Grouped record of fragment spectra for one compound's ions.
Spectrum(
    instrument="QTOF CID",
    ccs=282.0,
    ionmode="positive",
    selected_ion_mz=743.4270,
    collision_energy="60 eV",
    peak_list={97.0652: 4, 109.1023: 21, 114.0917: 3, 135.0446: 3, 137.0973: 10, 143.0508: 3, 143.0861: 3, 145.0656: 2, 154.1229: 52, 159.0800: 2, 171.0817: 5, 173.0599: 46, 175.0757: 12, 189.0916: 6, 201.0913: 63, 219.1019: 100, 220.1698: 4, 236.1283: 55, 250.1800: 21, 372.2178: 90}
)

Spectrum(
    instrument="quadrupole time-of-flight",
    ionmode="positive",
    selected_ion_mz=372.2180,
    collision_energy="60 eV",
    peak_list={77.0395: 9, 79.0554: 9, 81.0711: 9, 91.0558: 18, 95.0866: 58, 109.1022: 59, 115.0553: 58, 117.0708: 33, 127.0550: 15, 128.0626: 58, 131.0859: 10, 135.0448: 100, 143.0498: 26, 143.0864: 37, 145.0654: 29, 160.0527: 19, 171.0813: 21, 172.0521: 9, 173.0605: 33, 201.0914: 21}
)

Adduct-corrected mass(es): 371.2099 from 743.4270 as [2M+H]+, 371.2107 from 372.2180 as [M+H]+.
FORMULA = C22H29NO4
FRAGMENTS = from the [M+H]+ precursor, 135.0448 C8H7O2+; 128.0626 C10H8+; 115.0553 C9H7+; 109.1022 C8H13+; 95.0866 C7H11+
SMILES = O=C(CC1CC2CCC1C2)NCC1(c2ccc3c(c2)OCO3)CCOCC1
